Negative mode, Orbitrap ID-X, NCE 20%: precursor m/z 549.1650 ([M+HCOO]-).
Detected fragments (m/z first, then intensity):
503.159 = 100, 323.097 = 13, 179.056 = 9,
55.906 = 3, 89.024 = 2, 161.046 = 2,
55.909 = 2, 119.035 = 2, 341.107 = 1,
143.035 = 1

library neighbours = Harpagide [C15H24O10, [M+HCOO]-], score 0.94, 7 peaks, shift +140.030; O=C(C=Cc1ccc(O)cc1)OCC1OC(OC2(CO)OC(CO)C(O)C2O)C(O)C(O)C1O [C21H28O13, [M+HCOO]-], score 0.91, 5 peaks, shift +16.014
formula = C18H32O16
fragments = 503.159 C18H31O16-, 323.097 C12H19O10-, 179.056 C6H11O6-
neutral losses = CH2O2 (formic acid from the adduct) to 503.159
class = Organooxygen compounds / Carbohydrates and carbohydrate conjugates
smiles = OCC1OC(OC2C(O)C(CO)OC2(CO)OC2OC(CO)C(O)C(O)C2O)C(O)C(O)C1O
name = Melezitose
